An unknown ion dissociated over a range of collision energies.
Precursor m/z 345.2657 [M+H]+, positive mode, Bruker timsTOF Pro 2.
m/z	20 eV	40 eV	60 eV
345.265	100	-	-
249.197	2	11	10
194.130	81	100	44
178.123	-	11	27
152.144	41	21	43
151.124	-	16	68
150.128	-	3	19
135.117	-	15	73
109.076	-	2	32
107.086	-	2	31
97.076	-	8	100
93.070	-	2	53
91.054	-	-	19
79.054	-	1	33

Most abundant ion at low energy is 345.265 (C20H33N4O+); at high energy it is 97.076 (C5H9N2+).
Q: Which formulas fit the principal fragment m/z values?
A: 249.197 C15H25N2O+, 194.130 C10H16N3O+, 178.123 C11H16NO+, 152.144 C10H18N+, 151.124 C9H15N2+, 150.128 C10H16N+, 135.117 C10H15+, 109.076 C6H9N2+
Q: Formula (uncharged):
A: C20H32N4O
Q: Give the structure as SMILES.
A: Cc1cc(C)n(CC(C)CNC(=O)N2CC3CC4CC(C3)CC2C4)n1
